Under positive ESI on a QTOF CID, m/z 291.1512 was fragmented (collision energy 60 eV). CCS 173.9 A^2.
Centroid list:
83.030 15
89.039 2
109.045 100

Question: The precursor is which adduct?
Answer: [M+H]+
Question: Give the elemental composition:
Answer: C16H19FN2O2
Question: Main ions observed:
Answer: 109.045 C7H6F+
Question: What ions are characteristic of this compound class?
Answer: 109.045 = fluorobenzyl
Question: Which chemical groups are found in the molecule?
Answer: alcohol; tertiary amine; benzene ring; aryl fluoride
Question: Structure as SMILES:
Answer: CC(CN1CC(c2cc(CO)on2)C1)c1ccc(F)cc1
Question: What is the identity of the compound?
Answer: (3-{1-[2-(4-fluorophenyl)propyl]azetidin-3-yl}-1,2-oxazol-5-yl)methanol
